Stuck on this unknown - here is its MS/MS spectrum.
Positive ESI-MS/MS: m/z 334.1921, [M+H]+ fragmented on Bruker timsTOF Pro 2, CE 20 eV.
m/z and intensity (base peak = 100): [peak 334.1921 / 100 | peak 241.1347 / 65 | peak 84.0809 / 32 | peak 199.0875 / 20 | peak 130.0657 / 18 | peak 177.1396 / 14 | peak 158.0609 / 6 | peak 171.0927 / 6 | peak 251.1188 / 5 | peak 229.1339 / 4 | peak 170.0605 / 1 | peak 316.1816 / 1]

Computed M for [M+H]+: 334.1921 - 1.0073 = 333.1848
26 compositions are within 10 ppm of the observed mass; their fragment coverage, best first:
C21H23N3O +2.1 ppm, 100%
C18H24FN3O2 -1.3 ppm, 96%
C18H27N3OS -8.0 ppm, 96%
C8H22F3N9O2 -0.1 ppm, 86%
C21H23N3O explains the most fragment signal, so it is taken as the formula (+2.1 ppm, 12 rings plus double bonds).
Candidate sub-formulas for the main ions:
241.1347 C15H17N2O+, loss of C6H7N
199.0875 C12H11N2O+, loss of C9H13N
177.1396 C11H17N2+, loss of C10H7NO
130.0657 C9H8N+, loss of C12H16N2O; indolylmethyl (quinolinium)
84.0809 C5H10N+, loss of C16H14N2O; tetrahydropyridinium (piperidine type)
Here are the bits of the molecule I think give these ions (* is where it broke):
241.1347 *C1CCN(C(=O)Cc2c[nH]c3ccccc23)CC1
177.1396 *N1CCC(Nc2ccccc2)CC1
130.0657 *Cc1c[nH]c2ccccc12
84.0809 *C1CCN(*)CC1
Verdict: O=C(Cc1c[nH]c2ccccc12)N1CCC(Nc2ccccc2)CC1 (formula C21H23N3O).
